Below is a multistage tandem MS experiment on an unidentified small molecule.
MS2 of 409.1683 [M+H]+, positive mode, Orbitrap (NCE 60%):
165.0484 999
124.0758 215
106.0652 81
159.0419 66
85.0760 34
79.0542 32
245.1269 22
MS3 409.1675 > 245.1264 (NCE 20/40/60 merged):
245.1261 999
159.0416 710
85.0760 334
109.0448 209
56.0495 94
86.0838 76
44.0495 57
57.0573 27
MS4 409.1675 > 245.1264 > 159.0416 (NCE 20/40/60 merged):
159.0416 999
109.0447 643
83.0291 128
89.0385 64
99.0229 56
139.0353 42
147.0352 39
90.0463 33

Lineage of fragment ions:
C20H24F3N4S+ -(C8H8N2S)-> C12H16F3N2+ -(C4H10N2)-> C8H6F3+
Formula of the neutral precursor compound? C20H23F3N4S. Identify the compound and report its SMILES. Cc1cc(C)nc(NC(=S)N2CCN(Cc3ccc(C(F)(F)F)cc3)CC2)c1.
